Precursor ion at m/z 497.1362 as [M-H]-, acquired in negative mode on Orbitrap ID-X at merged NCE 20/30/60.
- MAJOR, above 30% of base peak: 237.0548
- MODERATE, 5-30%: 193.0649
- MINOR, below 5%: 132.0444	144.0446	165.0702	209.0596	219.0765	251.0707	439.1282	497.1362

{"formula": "C28H22N2O7", "groups": "carboxylic acid, amide, phenol, benzene ring, indole", "smiles": "O=C(COc1ccc2c(-c3ccccc3)cc(=O)oc2c1)NC(Cc1c[nH]c2ccc(O)cc12)C(=O)O", "name": "EiM07-29406"}
